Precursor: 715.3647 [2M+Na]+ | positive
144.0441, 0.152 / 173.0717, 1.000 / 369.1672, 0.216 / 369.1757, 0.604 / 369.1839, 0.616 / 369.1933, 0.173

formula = C19H26N2O4
smiles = CC(=O)Nc1ccc(NC(=O)C(C)(CC(=O)O)C2CCCCC2)cc1
instrument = Bruker timsTOF Pro 2
collision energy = 60 eV
ccs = 266.2
